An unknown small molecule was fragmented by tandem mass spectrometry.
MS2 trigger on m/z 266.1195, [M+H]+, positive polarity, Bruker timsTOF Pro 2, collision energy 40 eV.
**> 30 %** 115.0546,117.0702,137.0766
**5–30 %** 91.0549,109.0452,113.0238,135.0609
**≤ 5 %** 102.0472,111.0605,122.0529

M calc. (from [M+H]+): 266.1195 - 1.0073 = 265.1122 Da
Candidates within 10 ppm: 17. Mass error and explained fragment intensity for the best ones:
C14H16FNO3 +3.0 ppm, 100%
C12H13F2N5 -6.3 ppm, 95%
C8H17FN5O2P +6.9 ppm, 96%
C7H13F2N7O2 +8.8 ppm, 95%
The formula C14H16FNO3 best accounts for the observed fragments, at +3.0 ppm and RDBE 7.
MS2 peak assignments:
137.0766 C9H10F+, loss of C5H7NO3
135.0609 C9H8F+, loss of C5H9NO3
117.0702 C9H9+, loss of C5H8FNO3
115.0546 C9H7+, loss of C5H10FNO3
113.0238 C5H5O3+, loss of C9H12FN
109.0452 C7H6F+, loss of C7H11NO3; fluorobenzyl
Substructure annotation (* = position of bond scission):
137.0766 *CCc1ccc(F)cc1C
135.0609 *CCc1ccc(F)cc1C
117.0702 *CCc1ccc(*)cc1C
115.0546 *CCc1ccc(*)cc1C
These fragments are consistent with 2-{[2-(4-fluoro-2-methylphenyl)ethyl]carbamoyl}cyclopropane-1-carboxylic acid, C14H16FNO3 (Cc1cc(F)ccc1CCNC(=O)C1CC1C(=O)O).
